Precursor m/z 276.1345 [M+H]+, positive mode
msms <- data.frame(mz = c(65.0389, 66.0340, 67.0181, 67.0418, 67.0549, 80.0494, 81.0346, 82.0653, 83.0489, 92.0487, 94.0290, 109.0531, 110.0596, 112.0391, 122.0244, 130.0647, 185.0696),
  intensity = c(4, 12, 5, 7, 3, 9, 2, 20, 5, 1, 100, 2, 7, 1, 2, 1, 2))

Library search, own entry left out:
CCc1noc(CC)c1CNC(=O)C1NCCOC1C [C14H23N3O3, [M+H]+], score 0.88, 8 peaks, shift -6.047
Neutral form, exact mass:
275.1270
Top-ranked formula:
C14H17N3O3
For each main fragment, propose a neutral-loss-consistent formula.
110.0596 C6H8NO+, 94.0290 C5H4NO+, 83.0489 C5H7O+, 82.0653 C5H8N+, 80.0494 C5H6N+, 67.0418 C4H5N+, 67.0181 C4H3O+, 66.0340 C4H4N+
Candidate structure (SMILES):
CN(C)C(CNC(=O)c1ncccc1O)c1ccco1
Instrument:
Bruker timsTOF Pro 2
CE:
60 eV
Collision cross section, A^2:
161.2
